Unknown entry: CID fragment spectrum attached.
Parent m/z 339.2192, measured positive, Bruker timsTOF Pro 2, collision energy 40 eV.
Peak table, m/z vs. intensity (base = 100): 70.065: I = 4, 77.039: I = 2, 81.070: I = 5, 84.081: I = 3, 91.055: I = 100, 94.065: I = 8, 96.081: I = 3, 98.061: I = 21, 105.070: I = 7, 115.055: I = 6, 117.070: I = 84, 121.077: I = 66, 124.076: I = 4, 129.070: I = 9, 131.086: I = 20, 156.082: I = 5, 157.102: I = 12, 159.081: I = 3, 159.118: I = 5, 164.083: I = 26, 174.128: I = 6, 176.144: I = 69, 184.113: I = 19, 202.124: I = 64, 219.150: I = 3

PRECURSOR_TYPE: [M+H]+. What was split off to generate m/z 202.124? C7H11N3. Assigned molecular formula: C20H26N4O. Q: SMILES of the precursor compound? O=C(NC1CCc2[nH]ncc2C1)N1CCCC1CCc1ccccc1.
